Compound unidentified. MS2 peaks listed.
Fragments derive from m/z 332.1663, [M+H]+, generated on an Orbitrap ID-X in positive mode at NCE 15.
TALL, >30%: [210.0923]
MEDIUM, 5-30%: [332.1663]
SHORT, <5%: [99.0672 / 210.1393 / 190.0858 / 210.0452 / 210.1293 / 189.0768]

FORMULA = C19H22FNO3
SMILES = Cc1cc(C)cc(OCCNC(=O)C(C)Oc2ccccc2F)c1
